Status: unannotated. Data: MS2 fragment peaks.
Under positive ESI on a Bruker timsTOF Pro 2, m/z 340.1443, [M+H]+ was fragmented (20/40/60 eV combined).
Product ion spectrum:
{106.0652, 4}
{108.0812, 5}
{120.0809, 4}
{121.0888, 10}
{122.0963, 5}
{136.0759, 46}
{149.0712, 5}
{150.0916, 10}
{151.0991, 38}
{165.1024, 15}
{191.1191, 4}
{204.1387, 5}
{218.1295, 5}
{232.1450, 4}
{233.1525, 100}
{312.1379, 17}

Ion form [M+H]+; neutral M computed as 340.1443 - 1.0073 = 339.1370.
Elemental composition C14H21N5O3S (+1.5 ppm, RDBE 7), picked from 51 formulas within 10 ppm.
Reading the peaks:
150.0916 C9H12NO+, loss of C5H10N4O2S
136.0759 C8H10NO+, loss of C6H12N4O2S
122.0963 C8H12N+, loss of C6H10N4O3S
121.0888 C8H11N+, loss of C6H11N4O3S
120.0809 C8H10N+, loss of C6H12N4O3S
108.0812 C7H10N+, loss of C7H12N4O3S
106.0652 C7H8N+, loss of C7H14N4O3S
It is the C14H21N5O3S compound drawn as COc1c(C)cnc(Cn2nnc(C(C)(C)S(C)(=O)=O)n2)c1C.
